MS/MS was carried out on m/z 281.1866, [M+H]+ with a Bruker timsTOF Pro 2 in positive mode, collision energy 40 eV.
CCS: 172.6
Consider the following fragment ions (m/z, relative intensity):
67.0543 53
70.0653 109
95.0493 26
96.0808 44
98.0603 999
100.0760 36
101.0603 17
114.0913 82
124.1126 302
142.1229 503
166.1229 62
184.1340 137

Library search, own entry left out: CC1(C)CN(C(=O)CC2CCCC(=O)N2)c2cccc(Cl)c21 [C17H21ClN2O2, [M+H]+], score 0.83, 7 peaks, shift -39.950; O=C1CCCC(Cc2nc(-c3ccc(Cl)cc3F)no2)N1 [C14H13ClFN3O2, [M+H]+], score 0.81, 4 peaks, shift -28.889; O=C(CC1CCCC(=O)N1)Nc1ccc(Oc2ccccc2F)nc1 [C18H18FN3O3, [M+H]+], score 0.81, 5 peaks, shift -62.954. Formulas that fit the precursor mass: C12H25FN2O4 (-1.8 ppm), C15H24N2O3 (+2.3 ppm), C13H21FN6 (-6.6 ppm), C15H24F4 (-7.5 ppm), C12H28N2O3S (-9.8 ppm); 13 CHNOPSFCl formulas within 10 ppm. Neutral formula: C15H24N2O3. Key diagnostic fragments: 100.0760 = methylene-morpholinium. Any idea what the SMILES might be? CC1CN(C(=O)CC2CCCC(=O)N2)CC2(CCC2)O1.
